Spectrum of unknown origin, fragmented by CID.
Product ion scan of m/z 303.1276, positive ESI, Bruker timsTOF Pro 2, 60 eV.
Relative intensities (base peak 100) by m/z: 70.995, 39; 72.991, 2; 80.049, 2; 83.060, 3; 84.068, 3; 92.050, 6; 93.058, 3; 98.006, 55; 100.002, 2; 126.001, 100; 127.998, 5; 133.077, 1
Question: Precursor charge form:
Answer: [M+H]+
Question: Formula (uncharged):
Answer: C15H18N4OS
Question: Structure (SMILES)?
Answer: Cc1ncsc1C(=O)N1CCN(Cc2ccccn2)CC1
